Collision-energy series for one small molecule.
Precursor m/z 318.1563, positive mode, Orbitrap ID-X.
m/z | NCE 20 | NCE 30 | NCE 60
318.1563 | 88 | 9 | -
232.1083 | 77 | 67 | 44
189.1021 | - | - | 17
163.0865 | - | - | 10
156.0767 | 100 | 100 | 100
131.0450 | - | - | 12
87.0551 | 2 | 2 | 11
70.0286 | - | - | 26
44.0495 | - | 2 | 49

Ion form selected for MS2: [M+H]+
Identify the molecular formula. C15H19N5O3
Assigned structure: Cc1nn(CCNC(=O)N2CCNC2=O)c(C)c1-c1ccco1
